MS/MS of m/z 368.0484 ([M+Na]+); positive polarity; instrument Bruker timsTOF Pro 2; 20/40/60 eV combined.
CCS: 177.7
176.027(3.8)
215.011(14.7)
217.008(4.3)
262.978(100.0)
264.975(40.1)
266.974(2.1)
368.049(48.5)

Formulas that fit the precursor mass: C18H16ClNO2S (+0.4 ppm), C17H16NO3PS (+1.0 ppm), C13H17Cl2N5S (+2.9 ppm), C8H8F5N7O3 (-4.9 ppm), C10H21Cl2N5S2 (-6.9 ppm); 105 CHNOPSFCl formulas within 10 ppm
Which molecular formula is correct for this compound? C18H16ClNO2S
Report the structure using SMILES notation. Cc1ccc(CS(=O)Cc2coc(-c3ccccc3Cl)n2)cc1
Molecule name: 2-(2-chlorophenyl)-4-{[(4-methylphenyl)methanesulfinyl]methyl}-1,3-oxazole
